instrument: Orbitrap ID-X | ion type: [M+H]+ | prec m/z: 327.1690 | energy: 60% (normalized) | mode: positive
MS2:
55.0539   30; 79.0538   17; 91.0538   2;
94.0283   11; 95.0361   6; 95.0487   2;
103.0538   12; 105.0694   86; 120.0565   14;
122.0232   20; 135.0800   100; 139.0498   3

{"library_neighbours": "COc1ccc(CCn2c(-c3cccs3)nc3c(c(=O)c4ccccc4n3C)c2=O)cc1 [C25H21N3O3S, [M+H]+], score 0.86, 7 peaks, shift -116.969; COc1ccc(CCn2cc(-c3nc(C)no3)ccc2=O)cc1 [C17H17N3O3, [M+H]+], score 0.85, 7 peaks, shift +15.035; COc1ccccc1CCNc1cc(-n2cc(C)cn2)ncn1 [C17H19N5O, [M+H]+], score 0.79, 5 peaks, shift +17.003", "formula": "C19H22N2O3", "groups": "amide; methoxy; benzene ring; pyridine", "smiles": "COc1ccccc1CCNC(=O)c1ccnc(OCC2CC2)c1"}
